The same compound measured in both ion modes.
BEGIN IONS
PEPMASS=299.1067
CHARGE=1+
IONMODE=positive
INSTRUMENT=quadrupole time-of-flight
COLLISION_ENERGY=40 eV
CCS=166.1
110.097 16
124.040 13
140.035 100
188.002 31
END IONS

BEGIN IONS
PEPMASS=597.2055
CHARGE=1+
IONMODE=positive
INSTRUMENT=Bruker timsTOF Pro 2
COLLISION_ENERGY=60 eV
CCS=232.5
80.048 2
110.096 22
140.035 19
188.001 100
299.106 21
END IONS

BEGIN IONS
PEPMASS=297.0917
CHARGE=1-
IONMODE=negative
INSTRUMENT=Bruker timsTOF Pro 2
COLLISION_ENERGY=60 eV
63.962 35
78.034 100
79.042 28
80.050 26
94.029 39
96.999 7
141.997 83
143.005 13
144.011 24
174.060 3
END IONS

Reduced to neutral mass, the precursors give 298.0994 from 299.1067 as [M+H]+, 298.0991 from 597.2055 as [2M+H]+, 298.0990 from 297.0917 as [M-H]-.
Suggest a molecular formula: C13H18N2O4S
MS2 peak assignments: from the [2M+H]+ precursor, 299.106 C13H19N2O4S+; 188.001 C6H6NO4S+; 110.096 C7H12N+
Annotation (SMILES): Cn1cc(S(=O)(=O)N2CC3CCCC3C2)cc1C(=O)O
